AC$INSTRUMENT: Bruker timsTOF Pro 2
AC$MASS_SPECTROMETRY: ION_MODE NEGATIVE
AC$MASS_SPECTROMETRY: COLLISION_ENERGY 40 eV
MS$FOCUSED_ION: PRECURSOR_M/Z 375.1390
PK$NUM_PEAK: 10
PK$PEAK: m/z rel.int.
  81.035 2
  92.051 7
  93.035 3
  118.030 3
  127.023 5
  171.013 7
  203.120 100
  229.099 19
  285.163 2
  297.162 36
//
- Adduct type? [M-H]-
- Which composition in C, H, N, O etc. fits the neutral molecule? C19H24N2O4S
- Which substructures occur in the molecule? carboxylic acid, amide, thioether, benzene ring
- Resolved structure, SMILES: C1CC(CC(=O)Nc2ccc(C(=O)NC3CCCC3)cc2)(C(=O)O)CS1
